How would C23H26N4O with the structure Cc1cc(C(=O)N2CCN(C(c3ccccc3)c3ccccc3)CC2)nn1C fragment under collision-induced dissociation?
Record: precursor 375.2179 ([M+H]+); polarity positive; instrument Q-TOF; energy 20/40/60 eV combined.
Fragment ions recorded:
(152.062, 179) / (165.070, 168) "C13H9+" / (167.086, 1000) "C13H11+"
